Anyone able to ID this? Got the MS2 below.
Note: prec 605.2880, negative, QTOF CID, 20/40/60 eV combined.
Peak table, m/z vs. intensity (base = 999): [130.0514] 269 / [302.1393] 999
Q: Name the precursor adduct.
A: [2M-H]-
Q: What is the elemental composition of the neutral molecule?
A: C17H21NO4
Q: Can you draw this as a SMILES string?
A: O=C(O)C1CN(C(=O)CC2CCCc3ccccc32)CCO1
